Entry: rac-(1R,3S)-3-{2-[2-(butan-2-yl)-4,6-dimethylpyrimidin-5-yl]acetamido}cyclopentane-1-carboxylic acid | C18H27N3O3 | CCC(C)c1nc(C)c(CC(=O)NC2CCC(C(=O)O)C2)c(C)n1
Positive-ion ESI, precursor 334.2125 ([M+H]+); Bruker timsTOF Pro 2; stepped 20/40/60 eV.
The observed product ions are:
BEGIN PEAKS
94.065, 6
108.081, 3
112.076, 6
121.076, 3
135.092, 3
147.092, 3
148.100, 4
149.108, 20
163.123, 6
177.139, 26
205.134, 19
334.213, 100
END PEAKS
Ion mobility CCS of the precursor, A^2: 188.5
